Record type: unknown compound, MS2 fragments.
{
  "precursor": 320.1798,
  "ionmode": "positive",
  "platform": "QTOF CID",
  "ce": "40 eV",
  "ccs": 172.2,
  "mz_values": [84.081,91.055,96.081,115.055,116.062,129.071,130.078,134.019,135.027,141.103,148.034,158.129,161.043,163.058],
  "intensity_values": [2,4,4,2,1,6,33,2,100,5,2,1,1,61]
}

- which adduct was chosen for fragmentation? [M+H]+
- what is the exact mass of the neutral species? 319.1718
- What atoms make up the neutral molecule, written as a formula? C17H25N3OS
- What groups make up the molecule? amide, secondary amine, tertiary amine, thioether, benzene ring, piperidine
- SMILES: NC(=O)CN1CCC(NC2CCCSc3ccccc32)CC1
